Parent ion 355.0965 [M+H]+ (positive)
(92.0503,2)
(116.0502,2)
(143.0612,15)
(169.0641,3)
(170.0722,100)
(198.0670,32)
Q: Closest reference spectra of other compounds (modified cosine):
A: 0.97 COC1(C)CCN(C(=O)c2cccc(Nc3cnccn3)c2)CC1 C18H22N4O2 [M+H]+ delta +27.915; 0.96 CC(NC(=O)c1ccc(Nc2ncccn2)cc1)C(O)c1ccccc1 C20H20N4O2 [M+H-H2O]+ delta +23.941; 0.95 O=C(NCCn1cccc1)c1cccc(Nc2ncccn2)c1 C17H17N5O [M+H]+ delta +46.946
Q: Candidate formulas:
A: C18H15ClN4O2 (+2.5 ppm), C10H16ClF5N4O2 (+2.9 ppm), C8H21ClFN4O6P (+5.9 ppm); 125 CHNOPSFCl formulas within 10 ppm
Q: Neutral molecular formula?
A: C18H15ClN4O2
Q: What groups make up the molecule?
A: amide; methoxy; aniline nitrogen; benzene ring; aryl chloride
Q: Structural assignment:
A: COc1cc(Cl)ccc1NC(=O)c1cccc(Nc2cnccn2)c1
Q: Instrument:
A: Bruker timsTOF Pro 2
Q: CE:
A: 40 eV
Q: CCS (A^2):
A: 192.7
